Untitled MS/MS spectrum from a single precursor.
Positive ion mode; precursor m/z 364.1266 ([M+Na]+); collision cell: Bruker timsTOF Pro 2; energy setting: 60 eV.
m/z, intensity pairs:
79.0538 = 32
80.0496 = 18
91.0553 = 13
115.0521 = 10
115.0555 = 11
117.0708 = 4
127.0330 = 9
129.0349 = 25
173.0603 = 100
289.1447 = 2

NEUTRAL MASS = 341.1376
PRECURSOR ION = C18H19N3NaO4+
FRAGMENTS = 173.0603 C11H9O2+; 129.0349 C9H5O+; 115.0555 C9H7+; 91.0553 C7H7+; 80.0496 C5H6N+
DIAGNOSTIC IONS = 91.0553 = benzyl/tropylium
FORMULA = C18H19N3O4
RDBE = 11
GROUPS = amide; benzene ring; morpholine; furan
SMILES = C1COCC(c2noc(C)n2)N1C(=O)c1coc2ccc(CC)cc12
